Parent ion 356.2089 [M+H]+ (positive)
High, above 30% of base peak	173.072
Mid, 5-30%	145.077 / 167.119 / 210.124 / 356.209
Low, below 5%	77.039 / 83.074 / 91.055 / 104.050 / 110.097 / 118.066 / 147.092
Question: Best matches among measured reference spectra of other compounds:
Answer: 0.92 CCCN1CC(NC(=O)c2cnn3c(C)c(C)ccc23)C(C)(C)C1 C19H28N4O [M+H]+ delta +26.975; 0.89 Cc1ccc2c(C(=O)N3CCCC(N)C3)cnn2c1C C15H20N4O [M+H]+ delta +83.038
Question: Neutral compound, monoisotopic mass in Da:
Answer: 355.2008
Question: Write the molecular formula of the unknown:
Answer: C19H25N5O2
Question: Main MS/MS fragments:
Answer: 210.124 C10H16N3O2+, 173.072 C10H9N2O+, 167.119 C9H15N2O+, 145.077 C9H9N2+
Question: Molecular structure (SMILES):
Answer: Cc1ccc2c(C(=O)NC3(C)CCN(C4CCNC4=O)C3)cnn2c1C
Question: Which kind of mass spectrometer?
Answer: Bruker timsTOF Pro 2
Question: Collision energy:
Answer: stepped 20/40/60 eV
Question: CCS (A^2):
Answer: 191.3
